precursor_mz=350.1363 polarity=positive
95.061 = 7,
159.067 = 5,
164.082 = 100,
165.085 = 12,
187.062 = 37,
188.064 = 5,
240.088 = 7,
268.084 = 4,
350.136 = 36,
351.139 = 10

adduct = [M+H]+
formula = C17H15N7O2
fragments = 268.084 C13H10N5O2+, 240.088 C12H10N5O+, 187.062 C9H7N4O+, 164.082 C8H10N3O+, 159.067 C8H7N4+, 95.061 C5H7N2+
rdbe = 14
groups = amide, benzene ring, pyrazole
smiles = Cc1cnn(Cc2cc(C(=O)Nc3cccc(-c4nnc[nH]4)c3)no2)c1
instrument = Bruker timsTOF Pro 2
collision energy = 20 eV
ccs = 179.0
